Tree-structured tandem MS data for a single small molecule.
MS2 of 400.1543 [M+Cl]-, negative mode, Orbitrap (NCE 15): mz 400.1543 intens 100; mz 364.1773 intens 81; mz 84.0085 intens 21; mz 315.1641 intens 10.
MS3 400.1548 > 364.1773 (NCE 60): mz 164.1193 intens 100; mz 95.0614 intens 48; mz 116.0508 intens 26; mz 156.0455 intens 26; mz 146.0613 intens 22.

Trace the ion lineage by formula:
C20H23ClN5O2- -(ClH)-> C20H22N5O2-
Chemical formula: C20H23N5O2. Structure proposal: Cc1cc(C2CCCN(C(=O)Cn3cc(C(N)=O)c4ccccc43)C2)n[nH]1.
